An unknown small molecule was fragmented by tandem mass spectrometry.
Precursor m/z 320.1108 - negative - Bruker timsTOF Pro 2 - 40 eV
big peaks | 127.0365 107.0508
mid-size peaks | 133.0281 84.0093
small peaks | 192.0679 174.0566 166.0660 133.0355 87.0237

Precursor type [M-H]-; M(neutral) = 320.1108 + 1.0073 = 321.1181 Da.
Formula: C17H17F2NO3, +1.3 ppm, RDBE 9 (one of 48 candidates at 10 ppm).
The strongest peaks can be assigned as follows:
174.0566 C10H8NO2-, loss of C7H8F2O
133.0281 C8H5O2-, loss of C9H11F2NO
127.0365 C7H5F2-, loss of C10H11NO3
107.0508 C7H7O-, loss of C10H9F2NO2
84.0093 C3H2NO2-, loss of C14H14F2O
Putative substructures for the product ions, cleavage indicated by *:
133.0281 *C(=O)Cc1cccc(O)c1
127.0365 *Cc1ccc(F)cc1F
107.0508 *Cc1cccc(O)c1
84.0093 *C(=O)NCC(*)O
In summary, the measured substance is O=C(Cc1cccc(O)c1)NCC(O)Cc1ccc(F)cc1F, of composition C17H17F2NO3.
